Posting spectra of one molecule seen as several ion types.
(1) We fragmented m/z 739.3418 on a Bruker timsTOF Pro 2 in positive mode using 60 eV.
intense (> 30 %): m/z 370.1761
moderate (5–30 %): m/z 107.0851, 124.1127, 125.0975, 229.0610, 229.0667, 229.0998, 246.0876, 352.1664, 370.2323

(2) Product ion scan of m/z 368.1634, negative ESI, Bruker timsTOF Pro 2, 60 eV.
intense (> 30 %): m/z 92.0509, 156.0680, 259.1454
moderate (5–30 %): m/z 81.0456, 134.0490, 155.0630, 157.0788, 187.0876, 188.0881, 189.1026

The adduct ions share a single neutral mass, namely 369.1673 from 739.3418 as [2M+H]+; 369.1707 from 368.1634 as [M-H]-.
FORMULA: C20H23N3O4
FRAGMENTS: from the [M-H]- precursor, 157.0788 C10H9N2-, 155.0630 C10H7N2-, 92.0509 C6H6N-, 81.0456 C4H5N2-
SMILES: Cc1c(C(=O)O)cnn1-c1ccc(C(=O)NC2C3CCOC3C2(C)C)cc1
